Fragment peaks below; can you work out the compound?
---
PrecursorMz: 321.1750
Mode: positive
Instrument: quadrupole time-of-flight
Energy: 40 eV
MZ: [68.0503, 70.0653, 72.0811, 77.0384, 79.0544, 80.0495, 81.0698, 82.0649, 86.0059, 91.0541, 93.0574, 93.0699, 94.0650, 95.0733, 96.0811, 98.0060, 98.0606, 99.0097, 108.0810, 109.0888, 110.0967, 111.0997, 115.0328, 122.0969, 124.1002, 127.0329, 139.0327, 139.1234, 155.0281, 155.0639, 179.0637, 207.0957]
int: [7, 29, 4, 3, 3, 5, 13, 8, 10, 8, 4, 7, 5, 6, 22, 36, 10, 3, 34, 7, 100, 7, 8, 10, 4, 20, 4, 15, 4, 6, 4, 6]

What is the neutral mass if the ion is [M+H]+? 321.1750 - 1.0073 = 320.1677 Da.
My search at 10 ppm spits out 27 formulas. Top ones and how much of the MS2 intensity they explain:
C13H25FN4O2S -1.6 ppm, 93%
C16H24N4OS +2.0 ppm, 96%
C14H29N2O2PS -3.2 ppm, 93%
C9H21FN10S +6.8 ppm, 93%
Note: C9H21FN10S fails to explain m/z 155.0281, but C16H24N4OS accounts for it as C6H7N2OS+.
C16H24N4OS was retained as the molecular formula: +2.0 ppm, RDBE 7, best fragment agreement.
Main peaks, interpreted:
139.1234 C8H15N2+, loss of C8H10N2OS
127.0329 C5H7N2S+, loss of C11H18N2O
110.0967 C7H12N+, loss of C9H13N3OS
108.0810 C7H10N+, loss of C9H15N3OS
98.0060 C4H4NS+, loss of C12H21N3O
96.0811 C6H10N+, loss of C10H15N3OS
86.0059 C3H4NS+, loss of C13H21N3O
81.0698 C6H9+, loss of C10H16N4OS
70.0653 C4H8N+, loss of C12H17N3OS
Final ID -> C1(NCC(=O)N(Cc2nccs2)C2CC23CCNCC3)CC1 | C16H24N4OS
